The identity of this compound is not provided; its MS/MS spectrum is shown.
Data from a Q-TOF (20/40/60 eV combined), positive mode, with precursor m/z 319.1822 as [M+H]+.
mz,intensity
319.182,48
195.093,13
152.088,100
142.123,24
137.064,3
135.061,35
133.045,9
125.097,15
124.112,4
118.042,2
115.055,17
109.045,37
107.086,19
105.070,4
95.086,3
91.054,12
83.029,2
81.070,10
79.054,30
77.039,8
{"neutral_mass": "318.1744", "precursor_ion": "C18H24FN2O2+", "fragments": "152.088 C9H11FN+, 142.123 C8H16NO+, 135.061 C9H8F+, 125.097 C8H13O+, 115.055 C9H7+, 109.045 C7H6F+, 107.086 C8H11+, 79.054 C6H7+", "diagnostic_ions": "109.045 = fluorobenzyl, 91.054 = benzyl/tropylium", "formula": "C18H23FN2O2", "rdbe": "8", "groups": "urea; benzene ring; aryl fluoride", "smiles": "O=C(NC1CC1c1cccc(F)c1)NC1CCCC2OCCC12", "name": "3-[2-(3-fluorophenyl)cyclopropyl]-1-(octahydro-1-benzofuran-4-yl)urea"}
